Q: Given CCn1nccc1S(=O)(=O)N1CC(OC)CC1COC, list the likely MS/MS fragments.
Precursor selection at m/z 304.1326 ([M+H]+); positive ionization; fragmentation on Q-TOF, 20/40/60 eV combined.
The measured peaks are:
68.051 9 C4H6N+
80.051 33 C5H6N+
82.066 14 C5H8N+
98.061 16 C5H8NO+
111.056 10
112.077 8 C6H10NO+
113.084 66 C6H11NO+
114.997 8 C3H3N2OS+
128.071 8 C6H10NO2+
130.992 28 C3H3N2O2S+
139.087 10
159.023 53 C5H7N2O2S+
176.038 49 C6H10NO3S+
176.119 13
188.049 7 C6H10N3O2S+
208.065 16 C7H14NO4S+
208.145 7
240.081 33 C10H14N3O2S+
272.107 48 C11H18N3O3S+
304.134 100 C12H22N3O4S+
